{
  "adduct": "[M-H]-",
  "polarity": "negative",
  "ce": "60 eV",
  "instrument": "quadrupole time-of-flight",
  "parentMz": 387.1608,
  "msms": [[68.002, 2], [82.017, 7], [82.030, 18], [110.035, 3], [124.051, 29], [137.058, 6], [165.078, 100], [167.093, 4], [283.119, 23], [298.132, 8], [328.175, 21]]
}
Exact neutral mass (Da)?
388.1681
Formulas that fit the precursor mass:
C18H24N6O2S (-0.2 ppm), C12H23F3N6O5 (-0.3 ppm), C13H22F2N10S (-9.5 ppm); 107 CHNOPSFCl formulas within 10 ppm
What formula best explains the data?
C18H24N6O2S
2D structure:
CN(C)Cc1ccccc1C(=O)N1CCN(CC(=O)Nc2nncs2)CC1
What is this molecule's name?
2-(4-{2-[(dimethylamino)methyl]benzoyl}piperazin-1-yl)-N-(1,3,4-thiadiazol-2-yl)acetamide
